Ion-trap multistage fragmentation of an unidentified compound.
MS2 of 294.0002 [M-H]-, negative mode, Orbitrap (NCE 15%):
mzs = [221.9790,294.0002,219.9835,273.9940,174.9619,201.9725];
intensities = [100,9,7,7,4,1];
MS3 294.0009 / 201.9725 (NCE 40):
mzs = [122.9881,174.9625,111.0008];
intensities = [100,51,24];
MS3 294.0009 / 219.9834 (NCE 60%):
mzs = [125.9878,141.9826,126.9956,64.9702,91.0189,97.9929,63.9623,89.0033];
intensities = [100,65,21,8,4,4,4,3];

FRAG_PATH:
C10H10ClFNO4S-, minus C3H5FO2 gives C7H5ClNO2S-
Formula: C10H11ClFNO4S
Smiles: CN(CCC(=O)O)S(=O)(=O)c1ccc(Cl)cc1F
